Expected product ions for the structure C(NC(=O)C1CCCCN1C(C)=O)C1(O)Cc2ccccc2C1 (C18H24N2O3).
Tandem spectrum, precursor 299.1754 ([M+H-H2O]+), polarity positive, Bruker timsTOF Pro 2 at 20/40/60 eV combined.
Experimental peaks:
MAJOR [over 30%]: [130.066 [C9H8N+] 186.092 [C12H12NO+]]
MODERATE [5 to 30%]: [86.097 [C5H12N+] 117.059 [C8H7N+] 143.074 [C10H9N+] 144.082 [C10H10N+] 158.097 [C11H12N+] 168.081 [C12H10N+]]
MINOR [up to 5%]: [167.073 [C12H9N+] 182.154]
